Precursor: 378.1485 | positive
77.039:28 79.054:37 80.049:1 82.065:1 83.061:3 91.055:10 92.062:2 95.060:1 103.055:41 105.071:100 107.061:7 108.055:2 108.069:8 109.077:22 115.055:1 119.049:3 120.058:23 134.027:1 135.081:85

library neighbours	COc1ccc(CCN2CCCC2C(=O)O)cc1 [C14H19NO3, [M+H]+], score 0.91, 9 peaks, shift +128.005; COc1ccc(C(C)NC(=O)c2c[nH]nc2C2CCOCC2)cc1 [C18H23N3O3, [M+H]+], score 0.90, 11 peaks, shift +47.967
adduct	[M+H]+
neutral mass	377.1409
formula	C18H23N3O4S
precursor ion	C18H24N3O4S+
fragments	135.081 C9H11O+, 105.071 C8H9+, 103.055 C8H7+, 79.054 C6H7+, 77.039 C6H5+
rdbe	9
groups	amide; sulfone; methoxy; benzene ring; pyrazole
smiles	COc1cccc(C(C)C(=O)N2CCS(=O)(=O)CC2c2cnn(C)c2)c1
instrument	Bruker timsTOF Pro 2
collision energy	60 eV
ccs	192.2
